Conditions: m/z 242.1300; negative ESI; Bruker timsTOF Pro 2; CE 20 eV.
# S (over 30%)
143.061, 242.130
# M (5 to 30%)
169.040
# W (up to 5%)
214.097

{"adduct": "[M-H]-", "candidate_formulas": "C14H17N3O (+0.5 ppm), C6H19ClFN7 (-0.7 ppm), C11H18FN3O2 (-4.2 ppm), C12H22NO2P (-6.3 ppm); 8 CHNOPSFCl formulas within 10 ppm", "formula": "C14H17N3O", "neutral_losses": "C2H4 (ethylene) to 214.097; C4H11N (diethylamine) to 169.040", "smiles": "c1nc2ccccc2cc1NC(=O)N(CC)CC"}
